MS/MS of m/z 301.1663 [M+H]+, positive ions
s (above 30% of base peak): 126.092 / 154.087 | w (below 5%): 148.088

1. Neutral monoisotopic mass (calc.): 300.1586
2. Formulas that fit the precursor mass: C16H20N4O2 (+1.3 ppm), C11H23F3N4S (-1.8 ppm), C10H25ClN4O4 (+8.6 ppm), C9H25N4O5P (+9.2 ppm); 26 CHNOPSFCl formulas within 10 ppm
3. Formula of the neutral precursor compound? C16H20N4O2
4. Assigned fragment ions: 154.087 C8H12NO2+; 148.088 C8H10N3+; 126.092 C7H12NO+
5. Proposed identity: N-(3-methyl-1H-indazol-6-yl)-2-(2-oxopyrrolidin-1-yl)butanamide
6. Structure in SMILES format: CCC(C(=O)Nc1ccc2c(C)n[nH]c2c1)N1CCCC1=O
7. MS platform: Bruker timsTOF Pro 2
8. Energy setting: 20 eV
9. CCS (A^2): 169.8
